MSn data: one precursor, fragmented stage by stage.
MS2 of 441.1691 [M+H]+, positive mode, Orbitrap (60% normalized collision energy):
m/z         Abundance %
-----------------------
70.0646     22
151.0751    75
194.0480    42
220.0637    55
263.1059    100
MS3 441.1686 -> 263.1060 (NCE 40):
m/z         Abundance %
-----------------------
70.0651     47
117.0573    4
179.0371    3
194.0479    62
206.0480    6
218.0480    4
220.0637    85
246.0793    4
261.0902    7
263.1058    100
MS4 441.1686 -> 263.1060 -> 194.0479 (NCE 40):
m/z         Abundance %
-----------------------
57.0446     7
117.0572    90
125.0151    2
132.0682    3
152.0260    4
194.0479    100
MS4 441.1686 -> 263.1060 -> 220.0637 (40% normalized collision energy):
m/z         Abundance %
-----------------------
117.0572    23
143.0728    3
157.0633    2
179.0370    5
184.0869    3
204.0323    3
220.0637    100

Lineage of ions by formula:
C23H26ClN4O3+ -(C10H10O3)-> C13H16ClN4+ -(C4H7N)-> C9H9ClN3+
C23H26ClN4O3+ -(C10H10O3)-> C13H16ClN4+ -(C2H5N)-> C11H11ClN3+
- Molecular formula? C23H25ClN4O3
- What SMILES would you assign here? COc1ccc(CC(=O)N2CCN(c3nccn3-c3cccc(Cl)c3)CC2)cc1OC
